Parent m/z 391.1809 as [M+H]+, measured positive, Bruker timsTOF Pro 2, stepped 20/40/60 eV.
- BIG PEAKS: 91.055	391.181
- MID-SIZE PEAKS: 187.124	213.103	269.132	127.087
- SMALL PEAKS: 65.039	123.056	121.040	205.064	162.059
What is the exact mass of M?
390.1726
Annotate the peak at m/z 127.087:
C6H11N2O+
What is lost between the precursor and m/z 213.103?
C6H14N2O2S
Composition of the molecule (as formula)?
C19H26N4O3S
Which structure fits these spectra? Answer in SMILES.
CCc1c(C(=O)NCC2CCCN2S(C)(=O)=O)cnn1Cc1ccccc1
